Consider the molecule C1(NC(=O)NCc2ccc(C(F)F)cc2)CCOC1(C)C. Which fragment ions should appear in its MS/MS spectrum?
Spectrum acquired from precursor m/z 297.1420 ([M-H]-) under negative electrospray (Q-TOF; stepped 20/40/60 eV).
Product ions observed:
(90.046 0.04) (C7H6-)
(116.051 0.08) (C8H6N-)
(127.037 0.08) (C7H5F2-)
(136.058 1.00)
(277.136 0.22) (C15H18FN2O2-)
(297.141 0.19) (C15H19F2N2O2-)
CCS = 174.3
